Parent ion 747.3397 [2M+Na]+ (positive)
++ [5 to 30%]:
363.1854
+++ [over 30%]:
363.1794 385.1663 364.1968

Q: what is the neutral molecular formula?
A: C21H22N4O2
Q: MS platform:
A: Bruker timsTOF Pro 2
Q: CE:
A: 40 eV
Q: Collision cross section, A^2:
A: 266.2
